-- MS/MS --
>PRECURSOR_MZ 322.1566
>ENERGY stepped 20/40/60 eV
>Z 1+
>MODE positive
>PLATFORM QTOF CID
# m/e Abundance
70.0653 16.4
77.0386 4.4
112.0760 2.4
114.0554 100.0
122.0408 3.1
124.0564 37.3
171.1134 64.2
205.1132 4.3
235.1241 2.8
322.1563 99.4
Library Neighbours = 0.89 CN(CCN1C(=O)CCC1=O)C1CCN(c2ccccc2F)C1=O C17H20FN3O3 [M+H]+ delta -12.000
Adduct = [M+H]+
Candidate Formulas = C16H20FN3O3 (+1.4 ppm), C14H17F2N7 (-6.3 ppm), C14H20ClN7 (+7.6 ppm); 33 CHNOPSFCl formulas within 10 ppm
Formula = C16H20FN3O3
Precursor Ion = C16H21FN3O3+
Fragments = 171.1134 C8H15N2O2+, 124.0564 C7H7FN+, 114.0554 C5H8NO2+
Smiles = C1CN(c2ccccc2F)C(=O)C1N(C)CCN1CCOC1=O
